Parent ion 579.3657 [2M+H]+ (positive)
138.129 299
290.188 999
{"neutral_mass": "289.1790", "formula": "C16H23N3O2", "smiles": "N(Cc1cncc(O)c1)C(=O)C1NCCC2CCCCC21", "instrument": "Bruker timsTOF Pro 2", "collision_energy": "40 eV", "ccs": "230.2"}
